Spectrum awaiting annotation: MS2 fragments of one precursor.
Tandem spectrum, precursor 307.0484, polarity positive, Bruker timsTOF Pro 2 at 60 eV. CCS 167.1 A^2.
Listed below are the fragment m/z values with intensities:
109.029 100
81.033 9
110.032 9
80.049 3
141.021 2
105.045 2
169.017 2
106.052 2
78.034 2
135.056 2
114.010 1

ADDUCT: [M+H]+
NEUTRAL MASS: 306.0407
PRECURSOR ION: C14H12ClN2O4+
FRAGMENTS: 109.029 C6H5O2+, 81.033 C5H5O+
FORMULA: C14H11ClN2O4
RDBE: 10
GROUPS: amide, lactam, benzene ring, furan, aryl chloride
SMILES: Cc1ccoc1C(=O)Nc1cc2c(cc1Cl)NC(=O)CO2
